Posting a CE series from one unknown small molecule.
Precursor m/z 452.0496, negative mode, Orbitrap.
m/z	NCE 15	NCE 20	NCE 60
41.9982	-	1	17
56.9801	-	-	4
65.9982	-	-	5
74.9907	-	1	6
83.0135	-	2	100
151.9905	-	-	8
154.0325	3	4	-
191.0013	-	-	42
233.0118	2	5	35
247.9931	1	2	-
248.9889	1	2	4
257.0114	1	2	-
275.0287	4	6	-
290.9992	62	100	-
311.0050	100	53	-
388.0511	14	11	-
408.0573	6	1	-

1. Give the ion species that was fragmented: [M-H]-
2. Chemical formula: C19H17ClFN3O5S
3. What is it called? Flucloxacillin
4. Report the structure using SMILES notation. C1(C(=O)O)N2C(=O)C(NC(=O)c3c(-c4c(F)cccc4Cl)noc3C)C2SC1(C)C
